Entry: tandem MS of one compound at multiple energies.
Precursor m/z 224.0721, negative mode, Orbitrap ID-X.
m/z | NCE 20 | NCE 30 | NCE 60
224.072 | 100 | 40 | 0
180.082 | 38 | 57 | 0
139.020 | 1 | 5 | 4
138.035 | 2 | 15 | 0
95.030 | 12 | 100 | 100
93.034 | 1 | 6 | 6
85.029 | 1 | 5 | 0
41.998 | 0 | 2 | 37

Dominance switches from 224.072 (C11H11FNO3-) to 95.030 (C6H4F-) across the collision energy range.
Anyone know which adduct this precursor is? [M-H]-
Dominant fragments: 180.082 C10H11FNO-; 95.030 C6H4F-; 41.998 CNO-
Elemental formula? C11H12FNO3
Structure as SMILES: CC(C)(NC(=O)c1ccc(F)cc1)C(=O)O
